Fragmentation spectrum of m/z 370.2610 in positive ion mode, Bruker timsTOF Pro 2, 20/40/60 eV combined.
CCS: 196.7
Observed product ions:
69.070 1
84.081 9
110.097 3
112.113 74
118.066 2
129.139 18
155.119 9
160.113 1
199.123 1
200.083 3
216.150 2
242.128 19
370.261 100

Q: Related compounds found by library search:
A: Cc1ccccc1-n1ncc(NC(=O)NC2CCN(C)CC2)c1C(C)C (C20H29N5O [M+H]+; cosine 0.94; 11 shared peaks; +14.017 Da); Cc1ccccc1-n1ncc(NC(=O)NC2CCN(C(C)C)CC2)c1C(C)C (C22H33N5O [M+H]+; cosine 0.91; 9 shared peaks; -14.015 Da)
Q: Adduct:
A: [M+H]+
Q: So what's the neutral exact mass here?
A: 369.2529
Q: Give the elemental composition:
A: C21H31N5O
Q: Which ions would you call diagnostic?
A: 84.081 = tetrahydropyridinium (piperidine type)
Q: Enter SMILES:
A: CCN1CCC(NC(=O)Nc2cnn(-c3ccccc3C)c2C(C)C)CC1
